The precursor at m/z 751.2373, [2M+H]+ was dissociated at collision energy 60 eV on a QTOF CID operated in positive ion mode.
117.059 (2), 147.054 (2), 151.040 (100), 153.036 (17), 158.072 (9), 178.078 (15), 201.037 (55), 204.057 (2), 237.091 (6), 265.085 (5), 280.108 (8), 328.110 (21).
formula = C17H15F2N5O3
precursor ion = C34H31F4N10O6+
name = 2-(difluoromethoxy)-4-methoxy-N-[2-methyl-5-(1H-1,2,3,4-tetrazol-1-yl)phenyl]benzamide
smiles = COc1ccc(C(=O)Nc2cc(-n3cnnn3)ccc2C)c(OC(F)F)c1
